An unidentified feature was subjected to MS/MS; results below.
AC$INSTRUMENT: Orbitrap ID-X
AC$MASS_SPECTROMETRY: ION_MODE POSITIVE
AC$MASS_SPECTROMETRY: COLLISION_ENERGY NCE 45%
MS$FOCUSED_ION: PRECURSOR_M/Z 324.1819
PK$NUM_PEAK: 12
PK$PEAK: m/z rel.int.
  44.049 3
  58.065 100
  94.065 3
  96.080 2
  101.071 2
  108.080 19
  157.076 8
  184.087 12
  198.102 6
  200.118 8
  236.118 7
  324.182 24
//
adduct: [M+H]+
neutral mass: 323.1746
precursor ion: C18H22N5O+
formula: C18H21N5O
rdbe: 11
groups: amide; tertiary amine; aniline nitrogen; benzene ring; pyrrolidine
smiles: NC(=O)CN1CC2CN(c3ccc(-c4ccccc4)nn3)CC2C1
